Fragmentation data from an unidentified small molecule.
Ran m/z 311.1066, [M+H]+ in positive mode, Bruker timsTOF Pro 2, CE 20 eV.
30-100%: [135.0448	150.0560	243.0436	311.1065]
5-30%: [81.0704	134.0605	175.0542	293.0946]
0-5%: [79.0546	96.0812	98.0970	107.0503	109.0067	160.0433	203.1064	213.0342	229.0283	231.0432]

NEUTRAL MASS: 310.0987
PRECURSOR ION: C14H19N2O4S+
FORMULA: C14H18N2O4S
SMILES: O=C(O)c1ccc(CNS(=O)(=O)N2CC3CCC2C3)cc1
